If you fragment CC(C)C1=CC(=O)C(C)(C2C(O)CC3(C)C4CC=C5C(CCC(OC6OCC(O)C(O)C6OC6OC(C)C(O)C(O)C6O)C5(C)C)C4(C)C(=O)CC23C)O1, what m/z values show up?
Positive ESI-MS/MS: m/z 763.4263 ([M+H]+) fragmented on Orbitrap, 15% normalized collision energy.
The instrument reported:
- Dominant: 485.3255
- Intermediate: 617.3685 / 467.3152
- Minor: 449.3043
